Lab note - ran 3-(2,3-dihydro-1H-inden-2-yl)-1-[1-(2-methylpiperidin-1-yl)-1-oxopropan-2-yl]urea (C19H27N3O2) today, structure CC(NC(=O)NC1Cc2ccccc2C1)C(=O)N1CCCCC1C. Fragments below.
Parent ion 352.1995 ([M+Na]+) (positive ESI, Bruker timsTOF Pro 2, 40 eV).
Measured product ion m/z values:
strong (>30%): 193.1311 [C9H18N2NaO+] 219.1117 352.1989 [C19H27N3NaO2+]
medium (5-30%): 147.0805 154.0660 220.1087
weak (<5%): 119.0855 [C9H11+] 123.1163 225.1060 228.0044 229.0777 282.1547
Ion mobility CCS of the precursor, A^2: 182.3
